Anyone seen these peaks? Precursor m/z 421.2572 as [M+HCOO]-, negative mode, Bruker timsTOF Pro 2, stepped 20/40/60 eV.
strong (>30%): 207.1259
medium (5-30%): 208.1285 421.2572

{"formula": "C19H32N6O2", "smiles": "CCN1CCCCC1CNC(=O)N1CCC(NC(=O)c2cnn(C)c2)CC1"}
